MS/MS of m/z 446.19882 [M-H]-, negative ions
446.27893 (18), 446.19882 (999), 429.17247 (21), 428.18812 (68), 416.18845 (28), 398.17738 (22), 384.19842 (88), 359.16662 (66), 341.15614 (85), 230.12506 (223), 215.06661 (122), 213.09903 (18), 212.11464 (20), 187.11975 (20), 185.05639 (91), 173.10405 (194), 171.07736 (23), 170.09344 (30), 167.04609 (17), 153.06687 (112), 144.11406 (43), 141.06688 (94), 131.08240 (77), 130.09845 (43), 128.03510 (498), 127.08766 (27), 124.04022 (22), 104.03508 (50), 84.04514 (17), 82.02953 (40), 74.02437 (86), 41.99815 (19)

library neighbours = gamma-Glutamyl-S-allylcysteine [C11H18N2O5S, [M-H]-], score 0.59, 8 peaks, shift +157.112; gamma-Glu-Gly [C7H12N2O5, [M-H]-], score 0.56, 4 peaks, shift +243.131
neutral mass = 447.2078
candidate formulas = C18H38ClNO7S (+0.8 ppm), C16H29N7O8 (-3.7 ppm), C18H32F3NO8 (-4.3 ppm), C17H27F2N7O5 (+4.3 ppm); 71 CHNOPSFCl formulas within 5 ppm
formula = C16H29N7O8
precursor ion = C16H28N7O8-
fragments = 215.06661 C8H11N2O5-; 153.06687 C7H9N2O2-; 128.03510 C5H6NO3-
rdbe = 6
smiles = NC(N)=NCCCC(N)C(=O)NCC(=O)NC(CCC(=O)O)C(=O)NC(CO)C(=O)O
name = Arg-gly-glu-ser
instrument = Orbitrap ID-X
collision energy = NCE 20/30/60 merged
